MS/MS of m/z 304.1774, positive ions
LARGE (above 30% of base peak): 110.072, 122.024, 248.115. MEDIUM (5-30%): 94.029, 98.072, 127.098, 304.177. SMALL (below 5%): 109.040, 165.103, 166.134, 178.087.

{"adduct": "[M+H]+", "formula": "C15H21N5O2", "fragments": "248.115 C11H14N5O2+; 122.024 C6H4NO2+; 110.072 C5H8N3+", "neutral_losses": "C4H8 (butene) to 248.115", "smiles": "CC(C)COc1ncccc1C(=O)NCCc1nncn1C", "instrument": "Bruker timsTOF Pro 2", "collision_energy": "stepped 20/40/60 eV", "ccs": "175.5"}
